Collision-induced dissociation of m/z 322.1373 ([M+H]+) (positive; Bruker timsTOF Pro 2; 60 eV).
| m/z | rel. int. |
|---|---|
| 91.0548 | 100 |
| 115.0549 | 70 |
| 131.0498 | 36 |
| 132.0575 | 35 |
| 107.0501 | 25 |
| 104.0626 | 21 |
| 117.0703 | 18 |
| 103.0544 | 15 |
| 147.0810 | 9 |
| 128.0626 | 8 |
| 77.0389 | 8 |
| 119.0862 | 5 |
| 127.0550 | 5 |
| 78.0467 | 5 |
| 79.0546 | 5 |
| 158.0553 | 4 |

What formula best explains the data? C16H17F2N3O2
What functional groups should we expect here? amide; methoxy; benzene ring; pyrazole
Structure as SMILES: C(=O)(Nc1ccn(CC(F)F)n1)C1(c2cccc(OC)c2)CC1
